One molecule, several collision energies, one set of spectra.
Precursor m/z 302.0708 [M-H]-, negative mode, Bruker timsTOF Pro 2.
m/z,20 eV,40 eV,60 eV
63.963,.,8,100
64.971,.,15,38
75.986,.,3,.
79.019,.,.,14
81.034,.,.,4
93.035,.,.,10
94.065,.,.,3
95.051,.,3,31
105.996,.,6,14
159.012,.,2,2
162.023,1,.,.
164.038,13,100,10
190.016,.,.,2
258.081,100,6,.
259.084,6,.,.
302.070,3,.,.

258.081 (C11H16NO4S-) dominates at low energy and 63.963 (O2S-) at high energy.
Question: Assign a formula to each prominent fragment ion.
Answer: 258.081 C11H16NO4S-, 164.038 C5H10NO3S-, 105.996 C2H4NO2S-, 95.051 C6H7O-, 79.019 C5H3O-, 64.971 HO2S-, 63.963 O2S-
Question: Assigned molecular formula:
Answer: C12H17NO6S
Question: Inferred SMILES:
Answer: Cc1cc(S(=O)(=O)N2CCOCC2CC(=O)O)c(C)o1
Question: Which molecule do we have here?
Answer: 2-{4-[(2,5-dimethylfuran-3-yl)sulfonyl]morpholin-3-yl}acetic acid
